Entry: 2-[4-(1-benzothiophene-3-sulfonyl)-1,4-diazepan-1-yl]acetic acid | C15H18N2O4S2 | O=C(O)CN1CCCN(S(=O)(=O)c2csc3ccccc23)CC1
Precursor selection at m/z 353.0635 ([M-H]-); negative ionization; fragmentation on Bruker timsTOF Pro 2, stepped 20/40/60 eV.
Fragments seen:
353.0638		25
309.0742		100
175.0551		3
135.0273		12
133.0118		18
117.9974		3
CCS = 179.1
